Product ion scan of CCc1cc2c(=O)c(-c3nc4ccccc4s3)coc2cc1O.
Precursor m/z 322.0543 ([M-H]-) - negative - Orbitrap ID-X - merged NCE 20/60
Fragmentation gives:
over 30%: 174.000, 322.053 [C18H12NO3S-]. 5 to 30%: 119.049 [C8H7O-], 173.023 [C10H5O3-], 278.026 [C16H8NO2S-], 306.021 [C17H8NO3S-], 307.029 [C17H9NO3S-]. up to 5%: 163.039 [C9H7O3-].
